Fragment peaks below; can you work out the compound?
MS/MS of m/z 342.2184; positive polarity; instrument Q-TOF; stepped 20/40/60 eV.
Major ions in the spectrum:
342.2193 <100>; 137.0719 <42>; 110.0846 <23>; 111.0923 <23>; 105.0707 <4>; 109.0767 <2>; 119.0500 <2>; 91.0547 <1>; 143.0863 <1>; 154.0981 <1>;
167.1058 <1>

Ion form [M+H]+; neutral M computed as 342.2184 - 1.0073 = 341.2111.
Mass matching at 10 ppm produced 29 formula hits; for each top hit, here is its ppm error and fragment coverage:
C17H28FN3O3 -1.0 ppm, 99%
C20H27N3O2 +2.3 ppm, 100%
C13H24FN9O +6.9 ppm, 100%
Parsimony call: C20H27N3O2 (+2.3 ppm, RDBE 9) beats C13H24FN9O, which covers the fragments equally but needs more heteroatom kinds.
Annotated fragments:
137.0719 C7H9N2O+, loss of C13H19NO
111.0923 C6H11N2+, loss of C14H17NO2
110.0846 C6H10N2+, loss of C14H18NO2
105.0707 C8H9+, loss of C12H19N3O2
Interpreted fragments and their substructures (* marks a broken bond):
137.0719 *C(=O)c1c(C)nn(C)c1C
111.0923 *c1c(C)nn(C)c1C
110.0846 *c1c(C)nn(C)c1C
Taken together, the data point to 1,3,5-trimethyl-N-{[4-(2-methylphenyl)oxan-4-yl]methyl}-1H-pyrazole-4-carboxamide (C20H27N3O2; Cc1ccccc1C1(CNC(=O)c2c(C)nn(C)c2C)CCOCC1).
